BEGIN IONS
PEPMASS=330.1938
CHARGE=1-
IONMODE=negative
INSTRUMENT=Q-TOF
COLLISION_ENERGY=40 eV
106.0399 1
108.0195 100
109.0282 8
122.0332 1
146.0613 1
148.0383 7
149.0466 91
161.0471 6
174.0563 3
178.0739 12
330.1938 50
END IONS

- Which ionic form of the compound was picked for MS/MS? [M-H]-
- Formula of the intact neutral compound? C17H25N5O2
- Structure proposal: c12nnc(CCNC(=O)CCCC3CCCCC3)n1cc[nH]c2=O
